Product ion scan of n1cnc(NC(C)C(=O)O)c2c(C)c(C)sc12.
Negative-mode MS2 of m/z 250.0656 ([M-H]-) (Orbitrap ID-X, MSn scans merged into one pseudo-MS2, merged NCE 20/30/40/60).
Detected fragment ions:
57.975 15
65.014 7
117.046 2
124.022 12
135.002 2
148.010 4 C7H4N2S-
150.025 3 C7H6N2S-
162.013 7 C7H4N3S-
163.021 21 C7H5N3S-
163.033 44 C8H7N2S-
165.049 22 C8H9N2S-
176.028 3 C8H6N3S-
178.044 100 C8H8N3S-
206.075 86 C10H12N3S-
250.065 22 C11H12N3O2S-
